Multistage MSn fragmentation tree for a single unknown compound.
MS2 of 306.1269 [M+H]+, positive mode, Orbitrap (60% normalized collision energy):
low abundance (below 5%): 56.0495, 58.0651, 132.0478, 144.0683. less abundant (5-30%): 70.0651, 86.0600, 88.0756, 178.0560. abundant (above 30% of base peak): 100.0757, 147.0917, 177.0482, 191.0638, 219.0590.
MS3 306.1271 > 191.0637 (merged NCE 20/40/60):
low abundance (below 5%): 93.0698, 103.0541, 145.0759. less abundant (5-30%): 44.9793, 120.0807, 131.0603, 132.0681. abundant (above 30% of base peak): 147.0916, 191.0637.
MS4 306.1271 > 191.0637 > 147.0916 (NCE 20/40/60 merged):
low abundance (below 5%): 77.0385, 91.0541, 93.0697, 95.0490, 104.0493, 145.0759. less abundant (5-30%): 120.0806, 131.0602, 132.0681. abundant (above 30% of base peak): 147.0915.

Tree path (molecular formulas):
C15H20N3O2S+ -(C5H9NO2)-> C10H11N2S+ -(CS)-> C9H11N2+
FORMULA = C15H19N3O2S
SMILES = Cc1ccc2[nH]c(SCC(=O)N3CCOCC3)nc2c1C
